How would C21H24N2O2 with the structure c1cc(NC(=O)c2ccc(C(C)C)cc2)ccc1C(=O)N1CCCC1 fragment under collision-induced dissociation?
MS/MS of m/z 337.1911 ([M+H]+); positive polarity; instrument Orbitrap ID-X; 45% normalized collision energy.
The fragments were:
+++ (> 30 %): 147.080 / 266.118
++ (5–30 %): 55.054 / 98.060 / 121.028 / 337.191
